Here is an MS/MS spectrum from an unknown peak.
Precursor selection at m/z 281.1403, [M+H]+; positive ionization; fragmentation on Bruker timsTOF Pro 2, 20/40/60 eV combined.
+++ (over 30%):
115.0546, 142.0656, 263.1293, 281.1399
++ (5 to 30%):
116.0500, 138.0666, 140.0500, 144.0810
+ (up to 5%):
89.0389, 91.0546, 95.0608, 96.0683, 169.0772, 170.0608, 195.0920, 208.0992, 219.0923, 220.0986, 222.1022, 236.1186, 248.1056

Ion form [M+H]+; neutral M computed as 281.1403 - 1.0073 = 280.1330.
Mass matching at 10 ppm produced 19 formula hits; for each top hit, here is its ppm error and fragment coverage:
C13H17FN4O2 -1.9 ppm, 74%
C16H16N4O +2.2 ppm, 99%
C14H21N2O2P -3.7 ppm, 69%
C9H13FN10 +7.7 ppm, 78%
C13H20N4OS -9.8 ppm, 73%
m/z 263.1293: C16H15N4+ (C16H16N4O); unassigned (C9H13FN10).
Most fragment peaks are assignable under C16H16N4O, so it is kept (+2.2 ppm, RDBE 11).
Identify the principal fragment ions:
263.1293 C16H15N4+, loss of water (H2O)
170.0608 C11H8NO+, loss of C5H9N3
144.0810 C10H10N+, loss of C6H7N3O
142.0656 C10H8N+, loss of C6H9N3O
140.0500 C10H6N+, loss of C6H11N3O
138.0666 C6H8N3O+, loss of C10H9N
Fragment-to-structure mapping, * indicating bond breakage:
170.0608 *C(=O)c1cc(C)c2ccccc2n1
144.0810 *c1cc(C)c2ccccc2n1
142.0656 *c1cc(C)c2ccccc2n1
140.0500 *c1cc(C)c2ccccc2n1
This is N-(1,5-dimethyl-1H-pyrazol-4-yl)-4-methylquinoline-2-carboxamide (C16H16N4O): Cc1cc(C(=O)Nc2cnn(C)c2C)nc2ccccc12
